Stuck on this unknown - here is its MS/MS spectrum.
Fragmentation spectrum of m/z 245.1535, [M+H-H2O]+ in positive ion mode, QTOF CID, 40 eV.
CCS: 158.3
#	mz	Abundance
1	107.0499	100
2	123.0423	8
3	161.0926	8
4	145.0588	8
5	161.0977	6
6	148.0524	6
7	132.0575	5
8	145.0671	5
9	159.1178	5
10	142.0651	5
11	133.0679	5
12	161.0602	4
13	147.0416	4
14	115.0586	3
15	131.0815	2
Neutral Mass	262.1569
Precursor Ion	C16H21O2+
Fragments	161.0977 C11H13O+; 161.0602 C10H9O2+; 159.1178 C12H15+; 148.0524 C9H8O2+; 145.0671 C10H9O+; 132.0575 C9H8O+; 107.0499 C7H7O+
Formula	C16H22O3
Rdbe	6
Groups	carboxylic acid; benzene ring
Smiles	CC(C)COc1ccc(C2(C(=O)O)CCCC2)cc1
